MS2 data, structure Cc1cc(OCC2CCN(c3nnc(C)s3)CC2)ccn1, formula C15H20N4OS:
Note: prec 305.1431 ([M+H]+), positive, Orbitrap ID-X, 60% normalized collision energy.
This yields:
strong (>30%): 99.001 128.027 196.090
medium (5-30%): 69.069 81.069 110.060 116.027 142.043 168.059
weak (<5%): 57.974 69.044 71.990 79.054 97.088 98.096 154.043
